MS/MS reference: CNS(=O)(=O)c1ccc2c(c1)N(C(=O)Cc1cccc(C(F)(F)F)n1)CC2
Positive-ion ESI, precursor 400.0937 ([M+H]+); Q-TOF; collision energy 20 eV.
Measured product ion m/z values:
118.066   0.07; 160.037   0.18; 178.049   0.03; 182.028   0.06; 188.032   0.58; 201.064   0.17; 213.070   0.42; 305.091   0.06; 369.052   0.06; 382.084   0.17; 400.094   1.00
